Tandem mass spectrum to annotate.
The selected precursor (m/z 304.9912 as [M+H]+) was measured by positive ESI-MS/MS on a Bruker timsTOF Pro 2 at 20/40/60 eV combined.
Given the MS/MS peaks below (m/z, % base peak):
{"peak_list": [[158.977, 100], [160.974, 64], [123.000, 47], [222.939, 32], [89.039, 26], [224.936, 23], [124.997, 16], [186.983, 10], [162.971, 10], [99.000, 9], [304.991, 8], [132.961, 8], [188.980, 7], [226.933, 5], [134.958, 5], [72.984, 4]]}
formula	C11H10Cl2N2O2S
smiles	Cc1ccn(S(=O)(=O)c2cc(Cl)c(Cl)cc2C)n1
